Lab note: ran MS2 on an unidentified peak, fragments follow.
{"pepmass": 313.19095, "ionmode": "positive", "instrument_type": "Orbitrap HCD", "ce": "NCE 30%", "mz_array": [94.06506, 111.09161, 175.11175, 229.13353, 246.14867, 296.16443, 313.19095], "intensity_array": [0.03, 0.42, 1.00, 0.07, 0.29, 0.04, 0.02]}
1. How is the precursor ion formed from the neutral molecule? [M+H]+
2. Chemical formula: C19H24N2O2
3. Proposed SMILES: CC1(C)CCc2cc(CC(=O)NCCn3cccc3)ccc2O1
4. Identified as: 2-(2,2-dimethyl-3,4-dihydro-2H-chromen-6-yl)-N-[2-(1H-pyrrol-1-yl)ethyl]acetamide
